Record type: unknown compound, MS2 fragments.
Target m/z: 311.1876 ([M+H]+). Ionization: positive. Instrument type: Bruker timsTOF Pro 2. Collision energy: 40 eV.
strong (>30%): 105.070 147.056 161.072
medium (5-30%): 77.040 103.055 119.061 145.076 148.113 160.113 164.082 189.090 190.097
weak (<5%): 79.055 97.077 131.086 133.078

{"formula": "C18H22N4O", "smiles": "NC(=O)c1cccnc1N1CCN(CCc2ccccc2)CC1"}
